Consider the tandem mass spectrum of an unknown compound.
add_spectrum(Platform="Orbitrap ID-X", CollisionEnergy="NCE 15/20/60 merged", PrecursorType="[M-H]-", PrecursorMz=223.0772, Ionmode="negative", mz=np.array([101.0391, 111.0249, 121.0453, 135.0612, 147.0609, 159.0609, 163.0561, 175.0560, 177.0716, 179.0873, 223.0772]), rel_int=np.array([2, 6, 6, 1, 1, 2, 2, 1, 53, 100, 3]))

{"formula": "C12H13FO3", "smiles": "c1(C2(C(=O)O)CCOCC2)cccc(F)c1"}
